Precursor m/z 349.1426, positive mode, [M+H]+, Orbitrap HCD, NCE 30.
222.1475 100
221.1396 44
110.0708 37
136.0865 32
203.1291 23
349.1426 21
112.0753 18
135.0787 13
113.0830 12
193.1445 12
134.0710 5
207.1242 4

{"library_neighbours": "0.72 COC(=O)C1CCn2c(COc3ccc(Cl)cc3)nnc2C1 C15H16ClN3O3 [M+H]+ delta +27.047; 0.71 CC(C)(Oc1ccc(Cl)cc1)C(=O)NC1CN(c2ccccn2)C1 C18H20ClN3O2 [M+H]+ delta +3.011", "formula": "C17H21ClN4O2", "fragments": "221.1396 C11H17N4O+; 203.1291 C11H15N4+; 136.0865 C7H10N3+; 112.0753 C6H10NO+; 110.0708 C5H8N3+", "groups": "amide; benzene ring; aryl chloride", "smiles": "Cc1ccc(NCCNC(=O)C(C)(C)Oc2ccc(Cl)cc2)nn1"}
